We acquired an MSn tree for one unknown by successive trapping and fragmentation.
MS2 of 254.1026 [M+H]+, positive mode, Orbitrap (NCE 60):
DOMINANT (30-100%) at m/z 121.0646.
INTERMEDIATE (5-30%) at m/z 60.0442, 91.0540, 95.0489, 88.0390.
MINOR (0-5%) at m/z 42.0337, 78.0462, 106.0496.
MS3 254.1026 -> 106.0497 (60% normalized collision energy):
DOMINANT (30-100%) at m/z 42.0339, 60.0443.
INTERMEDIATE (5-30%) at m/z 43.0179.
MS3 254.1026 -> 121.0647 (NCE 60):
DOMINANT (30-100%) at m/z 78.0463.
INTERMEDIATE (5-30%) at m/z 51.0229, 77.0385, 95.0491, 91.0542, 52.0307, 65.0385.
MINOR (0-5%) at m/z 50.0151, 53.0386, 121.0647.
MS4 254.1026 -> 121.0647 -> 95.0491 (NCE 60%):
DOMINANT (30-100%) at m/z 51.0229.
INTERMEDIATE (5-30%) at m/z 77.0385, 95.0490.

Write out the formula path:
C12H16NO5+ -(C9H8O2)-> C3H8NO3+
C12H16NO5+ -(C4H7NO4)-> C8H9O+ -(C2H2)-> C6H7O+
Formula: C12H15NO5. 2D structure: c1cc(OC)ccc1CC(=O)NC(CO)C(=O)O.
